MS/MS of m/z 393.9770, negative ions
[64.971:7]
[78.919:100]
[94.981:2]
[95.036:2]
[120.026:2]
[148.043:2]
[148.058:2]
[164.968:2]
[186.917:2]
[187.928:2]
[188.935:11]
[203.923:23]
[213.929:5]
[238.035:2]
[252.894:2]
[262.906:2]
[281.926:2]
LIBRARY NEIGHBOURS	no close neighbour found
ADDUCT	[M-H]-
FORMULA	C13H15BrFNO5S
PRECURSOR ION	C13H14BrFNO5S-
FRAGMENTS	78.919 Br-; 64.971 HO2S-
DIAGNOSTIC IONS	78.919 = bromide
RDBE	6
NAME	1-(4-bromo-5-fluoro-2-methoxybenzenesulfonyl)piperidine-3-carboxylic acid
SMILES	COc1cc(Br)c(F)cc1S(=O)(=O)N1CCCC(C(=O)O)C1
INSTRUMENT	Bruker timsTOF Pro 2
COLLISION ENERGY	60 eV
CCS	170.7
